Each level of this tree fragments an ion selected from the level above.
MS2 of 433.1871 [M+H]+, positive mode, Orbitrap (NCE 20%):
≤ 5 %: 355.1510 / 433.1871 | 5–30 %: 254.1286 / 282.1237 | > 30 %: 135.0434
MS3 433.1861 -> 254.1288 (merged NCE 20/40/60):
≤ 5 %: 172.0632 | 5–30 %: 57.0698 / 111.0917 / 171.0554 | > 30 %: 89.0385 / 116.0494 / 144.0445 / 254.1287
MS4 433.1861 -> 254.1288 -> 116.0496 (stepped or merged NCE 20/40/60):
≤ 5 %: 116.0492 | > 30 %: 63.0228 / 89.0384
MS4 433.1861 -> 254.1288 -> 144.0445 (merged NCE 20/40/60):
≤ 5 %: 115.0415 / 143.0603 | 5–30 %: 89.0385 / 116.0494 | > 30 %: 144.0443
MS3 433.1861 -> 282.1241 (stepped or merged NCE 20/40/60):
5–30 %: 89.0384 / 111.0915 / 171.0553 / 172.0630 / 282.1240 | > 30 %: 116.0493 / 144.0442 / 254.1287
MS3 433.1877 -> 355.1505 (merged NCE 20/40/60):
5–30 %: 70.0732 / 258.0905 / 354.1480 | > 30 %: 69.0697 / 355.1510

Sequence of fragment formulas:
C24H25N4O4+ -(C9H9NO3)-> C15H16N3O+ -(C7H10N2O)-> C8H6N+
C24H25N4O4+ -(C9H9NO3)-> C15H16N3O+ -(C6H10N2)-> C9H6NO+
C24H25N4O4+ -(C8H9NO2)-> C16H16N3O2+
1. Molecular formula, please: C24H24N4O4
2. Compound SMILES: CC(C)Cc1nnc(-c2cc3ccccc3n2CC(=O)NCc2ccc3c(c2)OCO3)o1
